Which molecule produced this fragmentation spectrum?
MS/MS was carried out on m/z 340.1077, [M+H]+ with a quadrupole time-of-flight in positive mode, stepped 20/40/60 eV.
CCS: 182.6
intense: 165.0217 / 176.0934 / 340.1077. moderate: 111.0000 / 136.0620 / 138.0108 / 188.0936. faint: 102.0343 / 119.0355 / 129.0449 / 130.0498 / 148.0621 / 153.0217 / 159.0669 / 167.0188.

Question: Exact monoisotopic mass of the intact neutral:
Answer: 339.0999
Question: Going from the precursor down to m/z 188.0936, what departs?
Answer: C7H5ClN2
Question: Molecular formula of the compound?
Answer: C16H14ClN7
Question: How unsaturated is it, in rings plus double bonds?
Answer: 13
Question: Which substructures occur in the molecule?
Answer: benzene ring, imidazole, pyrimidine, aryl chloride
Question: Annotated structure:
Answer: Clc1ccc2[nH]c(CNc3ncnc4c3ncn4C3CC3)nc2c1
